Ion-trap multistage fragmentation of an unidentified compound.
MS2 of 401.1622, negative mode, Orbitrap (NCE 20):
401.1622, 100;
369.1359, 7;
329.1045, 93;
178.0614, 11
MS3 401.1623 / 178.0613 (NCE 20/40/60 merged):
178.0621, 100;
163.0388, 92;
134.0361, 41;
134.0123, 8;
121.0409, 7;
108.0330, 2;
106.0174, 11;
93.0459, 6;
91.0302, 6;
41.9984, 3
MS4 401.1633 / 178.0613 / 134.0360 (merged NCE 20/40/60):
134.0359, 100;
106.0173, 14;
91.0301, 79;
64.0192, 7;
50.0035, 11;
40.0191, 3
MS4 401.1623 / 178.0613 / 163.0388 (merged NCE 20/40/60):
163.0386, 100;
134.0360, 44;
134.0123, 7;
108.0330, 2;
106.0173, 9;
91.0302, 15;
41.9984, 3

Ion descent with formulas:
C20H22FN4O4-, minus C12H14FNO2 gives C8H8N3O2-, minus C2H4O gives C6H4N3O-
C20H22FN4O4-, minus C12H14FNO2 gives C8H8N3O2-, minus CH3 gives C7H5N3O2-
Question: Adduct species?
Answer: [M-H]-
Question: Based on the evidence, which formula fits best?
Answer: C20H23FN4O4
Question: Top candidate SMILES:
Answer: c1(=O)c2cc(C(=O)Nc3ccc(C)c(F)c3)n(CCCOC)c2n(C)c(=O)n1C
